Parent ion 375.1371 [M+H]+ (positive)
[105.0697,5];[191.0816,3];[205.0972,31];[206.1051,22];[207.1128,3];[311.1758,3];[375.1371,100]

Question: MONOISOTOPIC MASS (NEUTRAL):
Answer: 374.1300
Question: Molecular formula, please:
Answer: C19H22N2O4S
Question: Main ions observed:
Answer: 207.1128 C11H15N2O2+, 206.1051 C11H14N2O2+, 205.0972 C11H13N2O2+, 105.0697 C8H9+
Question: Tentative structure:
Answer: COc1ccc(NS(=O)(=O)CCc2ccccc2)cc1N1CCCC1=O
Question: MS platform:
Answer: Orbitrap ID-X
Question: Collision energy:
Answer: NCE 20%
